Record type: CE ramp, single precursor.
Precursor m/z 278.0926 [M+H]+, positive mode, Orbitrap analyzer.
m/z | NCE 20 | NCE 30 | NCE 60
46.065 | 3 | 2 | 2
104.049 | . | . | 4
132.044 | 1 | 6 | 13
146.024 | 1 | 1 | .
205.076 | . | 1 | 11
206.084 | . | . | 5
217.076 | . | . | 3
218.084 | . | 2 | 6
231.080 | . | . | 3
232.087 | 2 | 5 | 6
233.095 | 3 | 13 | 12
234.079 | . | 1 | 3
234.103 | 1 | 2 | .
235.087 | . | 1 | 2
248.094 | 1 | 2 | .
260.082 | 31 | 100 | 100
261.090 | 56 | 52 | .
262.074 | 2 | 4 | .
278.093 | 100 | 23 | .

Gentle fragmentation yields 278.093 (C16H12N3O2+) as the main ion, while stronger fragmentation makes 260.082 (C16H10N3O+) the main ion.
1. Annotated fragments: 261.090 C16H11N3O+, 260.082 C16H10N3O+, 233.095 C15H11N3+, 132.044 C8H6NO+
2. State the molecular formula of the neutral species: C16H11N3O2
3. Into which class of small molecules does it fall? Indoles and derivatives / Hydroxyindoles
4. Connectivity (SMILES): O=Nc1c(-c2c(O)[nH]c3ccccc23)[nH]c2ccccc12
5. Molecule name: INDIRUBIN-3'-MONOXIME
